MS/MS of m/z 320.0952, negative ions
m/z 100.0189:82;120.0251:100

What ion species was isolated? [M-H]-. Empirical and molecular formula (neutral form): C17H12FN5O. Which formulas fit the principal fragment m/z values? 120.0251 C7H3FN-, 100.0189 C7H2N-. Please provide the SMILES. Cc1nc(NC(=O)c2ccc(C#N)cc2F)nn1-c1ccccc1. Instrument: Orbitrap ID-X. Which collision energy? NCE 20/30/60 merged.
